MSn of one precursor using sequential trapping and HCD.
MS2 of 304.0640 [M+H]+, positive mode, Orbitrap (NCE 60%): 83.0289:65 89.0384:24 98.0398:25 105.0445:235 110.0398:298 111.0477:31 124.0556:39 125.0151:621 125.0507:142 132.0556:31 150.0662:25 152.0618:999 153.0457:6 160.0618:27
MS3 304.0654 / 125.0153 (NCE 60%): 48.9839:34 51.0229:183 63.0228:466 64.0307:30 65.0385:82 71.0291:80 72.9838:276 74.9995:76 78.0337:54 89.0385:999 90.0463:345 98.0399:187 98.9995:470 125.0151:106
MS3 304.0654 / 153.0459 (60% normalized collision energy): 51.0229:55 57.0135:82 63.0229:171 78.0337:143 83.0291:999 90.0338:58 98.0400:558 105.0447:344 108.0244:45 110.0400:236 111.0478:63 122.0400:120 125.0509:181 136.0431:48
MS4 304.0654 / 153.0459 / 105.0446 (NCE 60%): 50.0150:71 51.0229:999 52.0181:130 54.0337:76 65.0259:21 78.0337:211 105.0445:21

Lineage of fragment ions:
C15H12ClFN3O+, minus C8H6FN3O gives C7H6Cl+
{"formula": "C15H11ClFN3O", "smiles": "O=C(Cc1cccc(Cl)c1)Nc1n[nH]c2cccc(F)c12", "name": "EDJ-MED-c8e7a002-13"}
